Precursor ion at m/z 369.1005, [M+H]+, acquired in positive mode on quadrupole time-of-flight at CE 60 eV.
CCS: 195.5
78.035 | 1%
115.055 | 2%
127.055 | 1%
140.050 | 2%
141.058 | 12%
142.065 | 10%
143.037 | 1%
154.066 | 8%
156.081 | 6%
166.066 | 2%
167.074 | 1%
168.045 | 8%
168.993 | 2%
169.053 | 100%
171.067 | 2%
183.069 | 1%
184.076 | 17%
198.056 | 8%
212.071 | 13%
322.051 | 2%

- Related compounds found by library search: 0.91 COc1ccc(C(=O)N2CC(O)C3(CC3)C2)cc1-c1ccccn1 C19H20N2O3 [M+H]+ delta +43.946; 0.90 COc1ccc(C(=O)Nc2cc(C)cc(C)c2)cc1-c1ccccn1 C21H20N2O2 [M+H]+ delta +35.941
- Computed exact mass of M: 368.0928
- Provide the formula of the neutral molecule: C20H17ClN2O3
- Compound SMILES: COc1ccc(Cl)cc1NC(=O)c1ccc(OC)c(-c2ccccn2)c1
- Compound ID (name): N-(5-chloro-2-methoxyphenyl)-4-methoxy-3-(pyridin-2-yl)benzamide
